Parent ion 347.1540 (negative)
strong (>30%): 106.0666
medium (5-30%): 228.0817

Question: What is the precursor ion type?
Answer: [M-H]-
Question: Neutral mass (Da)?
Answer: 348.1620
Question: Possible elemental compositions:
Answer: C11H27Cl2FN6O (+1.5 ppm), C17H24N4O2S (-2.1 ppm), C18H25N2O3P (+2.9 ppm); 57 CHNOPSFCl formulas within 10 ppm
Question: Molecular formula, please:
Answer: C17H24N4O2S
Question: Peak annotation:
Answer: 106.0666 C7H8N-
Question: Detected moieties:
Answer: sulfonamide, pyridine, pyrazole
Question: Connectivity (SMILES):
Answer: c1(C2CCCC2)nn(C)cc1S(=O)(=O)NCCc1ncccc1C
Question: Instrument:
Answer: Bruker timsTOF Pro 2
Question: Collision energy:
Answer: 40 eV
Question: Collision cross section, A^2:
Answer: 185.3
